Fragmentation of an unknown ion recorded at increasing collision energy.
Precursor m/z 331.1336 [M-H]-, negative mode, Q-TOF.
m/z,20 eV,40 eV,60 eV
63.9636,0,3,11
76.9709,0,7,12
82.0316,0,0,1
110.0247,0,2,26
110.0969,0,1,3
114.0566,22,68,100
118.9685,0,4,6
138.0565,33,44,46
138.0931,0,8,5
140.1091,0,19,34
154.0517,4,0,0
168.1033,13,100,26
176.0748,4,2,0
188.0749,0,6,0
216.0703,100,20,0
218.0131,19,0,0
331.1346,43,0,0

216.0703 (C9H14NO3S-) is most intense at low collision energy but is overtaken by 114.0566 (C5H8NO2-) at high collision energy.
Question: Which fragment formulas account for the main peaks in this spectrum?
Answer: 218.0131 C7H8NO5S-; 216.0703 C9H14NO3S-; 138.0565 C7H8NO2-; 114.0566 C5H8NO2-; 110.0247 C5H4NO2-; 76.9709 CHO2S-; 63.9636 O2S-
Question: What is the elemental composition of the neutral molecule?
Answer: C14H24N2O5S
Question: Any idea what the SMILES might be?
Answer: CC1CCC(NS(=O)(=O)CC(=O)N2CCCC2C(=O)O)CC1
